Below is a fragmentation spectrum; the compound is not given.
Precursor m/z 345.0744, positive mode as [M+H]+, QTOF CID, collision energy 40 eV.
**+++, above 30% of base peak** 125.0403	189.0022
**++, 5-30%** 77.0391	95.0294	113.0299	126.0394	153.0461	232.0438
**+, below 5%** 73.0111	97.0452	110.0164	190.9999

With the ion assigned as [M+H]+, the free molecule has mass 345.0744 - 1.0073 = 344.0671.
Mass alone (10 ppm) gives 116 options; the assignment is C14H17FN2O3S2, error +1.9 ppm, RDBE 7.
MS2 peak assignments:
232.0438 C9H11FNO3S+, loss of C5H7NS
189.0022 C7H6FO3S+, loss of C7H12N2S
125.0403 C7H6FO+, loss of C7H12N2O2S2
113.0299 C5H7NS+, loss of C9H11FNO3S
97.0452 C6H6F+, loss of C8H12N2O3S2
95.0294 C6H4F+, loss of C8H14N2O3S2
77.0391 C6H5+, loss of C8H13FN2O3S2; phenyl
Portions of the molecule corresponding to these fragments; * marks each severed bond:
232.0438 *CN(C)S(=O)(=O)c1ccc(F)c(OC)c1
189.0022 *S(=O)(=O)c1ccc(F)c(OC)c1
125.0403 *c1ccc(F)c(OC)c1
113.0299 *Cc1ncc(C)s1
Conclusion: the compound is COc1cc(S(=O)(=O)N(C)CCc2ncc(C)s2)ccc1F, formula C14H17FN2O3S2.
